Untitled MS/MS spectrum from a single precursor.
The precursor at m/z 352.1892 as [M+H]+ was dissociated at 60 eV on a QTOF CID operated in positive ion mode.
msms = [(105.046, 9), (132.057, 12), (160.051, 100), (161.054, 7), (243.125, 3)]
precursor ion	C18H22N7O+
fragments	243.125 C13H15N4O+; 160.051 C8H6N3O+; 132.057 C7H6N3+; 105.046 C6H5N2+
formula	C18H21N7O
rdbe	12
groups	amide; pyrrolidine; pyrazole; pyrimidine
smiles	n1nc(C2CC2)cn1CC1CCCN1C(=O)c1cnn2ccc(C)nc12
